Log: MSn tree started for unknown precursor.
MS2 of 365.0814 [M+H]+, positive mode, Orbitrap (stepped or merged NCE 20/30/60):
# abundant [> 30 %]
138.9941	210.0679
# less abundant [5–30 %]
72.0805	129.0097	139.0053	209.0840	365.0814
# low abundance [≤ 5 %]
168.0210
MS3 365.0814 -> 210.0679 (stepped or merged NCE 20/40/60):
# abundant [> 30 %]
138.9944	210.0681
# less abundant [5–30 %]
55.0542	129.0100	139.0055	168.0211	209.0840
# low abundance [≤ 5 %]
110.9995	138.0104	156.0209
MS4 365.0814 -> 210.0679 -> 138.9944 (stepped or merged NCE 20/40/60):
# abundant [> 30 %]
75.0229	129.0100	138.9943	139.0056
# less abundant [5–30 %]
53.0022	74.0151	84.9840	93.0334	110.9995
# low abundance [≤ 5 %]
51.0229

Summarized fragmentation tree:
C18H19Cl2N2O2+ -(C7H6ClNO)-> C11H13ClNO+ -(C4H9N)-> C7H4ClO+
formula	C18H18Cl2N2O2
name	3-chloro-N-[4-[(3-chlorobenzoyl)amino]butyl]benzamide
smiles	O=C(NCCCCNC(=O)c1cccc(Cl)c1)c1cccc(Cl)c1
